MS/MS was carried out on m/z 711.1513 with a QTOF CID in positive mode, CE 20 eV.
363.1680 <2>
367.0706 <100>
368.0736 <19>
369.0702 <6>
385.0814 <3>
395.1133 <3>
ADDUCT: [2M+Na]+
FORMULA: C15H15F3N2O2S
